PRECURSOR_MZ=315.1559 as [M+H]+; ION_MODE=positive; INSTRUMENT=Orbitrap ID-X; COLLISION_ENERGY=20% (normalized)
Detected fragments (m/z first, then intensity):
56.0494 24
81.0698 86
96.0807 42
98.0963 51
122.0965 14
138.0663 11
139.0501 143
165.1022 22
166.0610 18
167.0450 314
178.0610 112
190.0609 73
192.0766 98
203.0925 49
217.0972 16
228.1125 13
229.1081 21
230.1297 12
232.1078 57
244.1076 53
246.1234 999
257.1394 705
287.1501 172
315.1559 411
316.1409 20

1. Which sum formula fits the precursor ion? C15H19N6O2+
2. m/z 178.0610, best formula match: C8H8N3O2+
3. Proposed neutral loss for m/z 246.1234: C2H3N3
4. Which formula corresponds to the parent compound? C15H18N6O2
5. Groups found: amide, pyridine, piperidine
6. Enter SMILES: NC(=O)c1ccc(C(=O)N2CCCC(Cn3ccnn3)C2)nc1
